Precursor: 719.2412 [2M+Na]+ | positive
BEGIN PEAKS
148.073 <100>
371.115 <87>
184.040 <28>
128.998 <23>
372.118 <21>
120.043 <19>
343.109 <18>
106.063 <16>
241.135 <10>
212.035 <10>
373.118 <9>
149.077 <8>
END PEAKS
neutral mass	348.1256
formula	C16H20N4O3S
precursor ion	C32H40N8NaO6S2+
fragments	371.115 C16H20N4NaO3S+; 148.073 C7H11NNaO+; 120.043 C5H7NNaO+; 106.063 C5H9NNa+
groups	amide; sulfone; benzene ring
smiles	CS(=O)(=O)CCN(C(=O)Cn1cc(-c2ccccc2)nn1)C1CC1
name	N-cyclopropyl-N-(2-methanesulfonylethyl)-2-(4-phenyl-1H-1,2,3-triazol-1-yl)acetamide
instrument	Bruker timsTOF Pro 2
collision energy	60 eV
ccs	247.0
